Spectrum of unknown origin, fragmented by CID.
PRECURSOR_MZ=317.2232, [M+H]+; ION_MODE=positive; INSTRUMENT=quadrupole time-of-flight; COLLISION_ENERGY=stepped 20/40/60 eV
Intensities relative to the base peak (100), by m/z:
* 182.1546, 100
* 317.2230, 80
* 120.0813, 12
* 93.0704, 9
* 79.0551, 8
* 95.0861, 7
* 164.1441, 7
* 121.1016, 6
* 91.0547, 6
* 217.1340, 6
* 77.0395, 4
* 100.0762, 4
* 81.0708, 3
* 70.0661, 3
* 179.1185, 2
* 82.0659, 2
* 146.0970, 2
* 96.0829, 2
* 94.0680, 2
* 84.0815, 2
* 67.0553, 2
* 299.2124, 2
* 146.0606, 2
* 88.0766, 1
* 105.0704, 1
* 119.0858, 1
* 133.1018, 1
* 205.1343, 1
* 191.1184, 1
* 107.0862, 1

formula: C19H28N2O2
smiles: Cc1ccc(NC(=O)CN(C)CC2CCC3(CCCC3)O2)cc1
name: 2-[methyl({1-oxaspiro[4.4]nonan-2-yl}methyl)amino]-N-(4-methylphenyl)acetamide
